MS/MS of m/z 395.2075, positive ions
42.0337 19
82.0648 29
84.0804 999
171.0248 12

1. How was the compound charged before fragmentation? [M+H]+
2. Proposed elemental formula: C22H26N4O3
3. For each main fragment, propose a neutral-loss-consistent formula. 84.0804 C5H10N+
4. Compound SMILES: CN1CCCC1C(=O)N1CCN(C(=O)c2ccc(Oc3ccccc3)cn2)CC1
5. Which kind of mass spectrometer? Orbitrap ID-X
6. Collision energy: NCE 60%
